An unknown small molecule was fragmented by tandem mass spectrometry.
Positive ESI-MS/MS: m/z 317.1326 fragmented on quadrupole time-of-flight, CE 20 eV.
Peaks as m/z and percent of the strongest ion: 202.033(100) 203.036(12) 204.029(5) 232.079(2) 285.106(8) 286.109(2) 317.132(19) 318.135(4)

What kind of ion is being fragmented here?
[M+H]+
Empirical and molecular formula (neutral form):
C17H20N2O2S
Assigned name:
N-cyclopropyl-N-(2-methoxyethyl)-2-(4-methylphenyl)-1,3-thiazole-4-carboxamide
Q: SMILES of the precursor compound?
COCCN(C(=O)c1csc(-c2ccc(C)cc2)n1)C1CC1
